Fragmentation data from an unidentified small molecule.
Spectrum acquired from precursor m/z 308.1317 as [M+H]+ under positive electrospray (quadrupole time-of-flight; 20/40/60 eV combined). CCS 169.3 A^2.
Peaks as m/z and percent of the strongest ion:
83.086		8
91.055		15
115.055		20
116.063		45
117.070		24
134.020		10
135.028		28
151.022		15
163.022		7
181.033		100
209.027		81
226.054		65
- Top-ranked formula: C16H21NO3S
- Best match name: N-(1-methylcyclopentyl)-1,1-dioxo-3,4-dihydro-2H-1lambda6-benzothiopyran-4-carboxamide
- Output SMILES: CC1(NC(=O)C2CCS(=O)(=O)c3ccccc32)CCCC1
